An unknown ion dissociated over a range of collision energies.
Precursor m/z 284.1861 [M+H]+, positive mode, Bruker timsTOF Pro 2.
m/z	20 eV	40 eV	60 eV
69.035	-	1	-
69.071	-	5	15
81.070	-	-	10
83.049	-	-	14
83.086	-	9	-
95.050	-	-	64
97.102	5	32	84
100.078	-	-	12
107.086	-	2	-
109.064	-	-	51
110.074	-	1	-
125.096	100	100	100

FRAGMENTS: 125.096 C8H13O+; 109.064 C7H9O+; 97.102 C7H13+; 95.050 C6H7O+; 83.049 C5H7O+; 81.070 C6H9+; 69.071 C5H9+
FORMULA: C15H25NO4
SMILES: COC(=O)C1(NC(=O)C2C(C)(C)C2(C)C)CCOCC1
